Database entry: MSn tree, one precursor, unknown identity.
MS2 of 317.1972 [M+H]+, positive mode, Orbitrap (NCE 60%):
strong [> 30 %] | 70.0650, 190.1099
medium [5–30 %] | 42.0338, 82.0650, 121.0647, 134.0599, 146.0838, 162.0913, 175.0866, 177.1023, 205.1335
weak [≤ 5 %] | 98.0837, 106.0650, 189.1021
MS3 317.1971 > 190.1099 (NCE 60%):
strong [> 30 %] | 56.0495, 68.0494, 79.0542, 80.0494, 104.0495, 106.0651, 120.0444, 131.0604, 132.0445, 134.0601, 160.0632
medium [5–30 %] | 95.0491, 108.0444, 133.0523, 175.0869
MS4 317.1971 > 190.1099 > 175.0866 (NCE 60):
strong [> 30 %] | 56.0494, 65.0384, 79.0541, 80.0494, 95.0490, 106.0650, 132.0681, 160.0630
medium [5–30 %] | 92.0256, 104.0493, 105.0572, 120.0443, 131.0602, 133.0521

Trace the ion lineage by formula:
C17H25N4O2+ -(C6H11N2O)-> C11H14N2O+ -(CH3)-> C10H11N2O+
MolecularFormula:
C17H24N4O2
Output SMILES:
COc1ccccc1N1CCN(Cc2nc(C(C)C)no2)CC1
